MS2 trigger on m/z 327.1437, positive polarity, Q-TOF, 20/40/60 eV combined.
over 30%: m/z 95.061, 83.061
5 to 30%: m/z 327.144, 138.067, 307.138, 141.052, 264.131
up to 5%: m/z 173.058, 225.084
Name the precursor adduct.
[M+H]+
Neutral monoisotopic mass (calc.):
326.1354
Write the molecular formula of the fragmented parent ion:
C15H18F3N4O+
Can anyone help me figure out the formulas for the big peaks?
307.138 C15H17F2N4O+; 225.084 C11H11F2N2O+; 173.058 C9H8F3+; 141.052 C8H7F2+; 138.067 C6H8N3O+; 83.061 C4H7N2+
Give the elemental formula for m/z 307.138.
C15H17F2N4O+
What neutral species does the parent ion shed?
FH (hydrogen fluoride) to 307.138
Empirical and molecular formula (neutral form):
C15H17F3N4O
Double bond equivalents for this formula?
8
Substructures:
urea, benzene ring, pyrazole, trifluoromethyl
Top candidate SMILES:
Cc1cc(C(F)(F)F)ccc1CNC(=O)NCc1cnn(C)c1
Identity:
3-[(1-methyl-1H-pyrazol-4-yl)methyl]-1-{[2-methyl-4-(trifluoromethyl)phenyl]methyl}urea
